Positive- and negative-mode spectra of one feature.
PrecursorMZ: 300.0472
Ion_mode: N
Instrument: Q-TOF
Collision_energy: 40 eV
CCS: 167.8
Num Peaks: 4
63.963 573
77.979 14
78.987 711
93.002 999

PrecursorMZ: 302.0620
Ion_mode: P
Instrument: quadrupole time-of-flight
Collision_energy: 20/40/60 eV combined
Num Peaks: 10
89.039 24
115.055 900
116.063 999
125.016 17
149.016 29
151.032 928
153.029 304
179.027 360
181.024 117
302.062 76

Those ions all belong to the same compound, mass 301.0545 from 300.0472 as [M-H]-, 301.0547 from 302.0620 as [M+H]+.
{"formula": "C13H16ClNO3S", "fragments": "from the [M+H]+ precursor, 179.027 C10H8ClO+; 151.032 C9H8Cl+; 116.063 C9H8+; 115.055 C9H7+", "smiles": "CS(=O)(=O)CCNC(=O)C1(c2cccc(Cl)c2)CC1"}
